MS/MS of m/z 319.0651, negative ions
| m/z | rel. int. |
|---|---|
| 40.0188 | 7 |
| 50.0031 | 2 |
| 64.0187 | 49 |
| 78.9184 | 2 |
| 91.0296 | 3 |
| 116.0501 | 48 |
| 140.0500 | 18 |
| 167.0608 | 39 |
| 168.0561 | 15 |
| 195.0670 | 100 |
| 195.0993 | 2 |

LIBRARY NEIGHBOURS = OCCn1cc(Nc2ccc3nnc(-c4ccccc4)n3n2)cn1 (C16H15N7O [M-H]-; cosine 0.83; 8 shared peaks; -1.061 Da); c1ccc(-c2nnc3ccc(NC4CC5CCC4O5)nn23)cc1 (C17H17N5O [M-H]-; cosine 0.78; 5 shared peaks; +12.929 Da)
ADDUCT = [M-H]-
FORMULA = C17H12N4OS
FRAGMENTS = 195.0670 C11H7N4-
SMILES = Oc1ccc(Sc2ccc3nnc(-c4ccccc4)n3n2)cc1
INSTRUMENT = Orbitrap ID-X
COLLISION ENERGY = NCE 60%
